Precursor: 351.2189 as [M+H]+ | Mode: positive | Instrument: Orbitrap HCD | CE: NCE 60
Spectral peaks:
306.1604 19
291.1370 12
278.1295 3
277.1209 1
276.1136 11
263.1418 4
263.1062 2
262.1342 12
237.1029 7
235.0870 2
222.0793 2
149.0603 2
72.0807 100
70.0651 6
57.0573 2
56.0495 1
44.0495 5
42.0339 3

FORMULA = C21H26N4O
SMILES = CCN(CCN(C)C)c1nc(-c2ccc(OC)cc2)nc2ccccc12
NAME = N-[2-(DIMETHYLAMINO)ETHYL]-N-ETHYL-2-(4-METHOXYPHENYL)QUINAZOLIN-4-AMINE
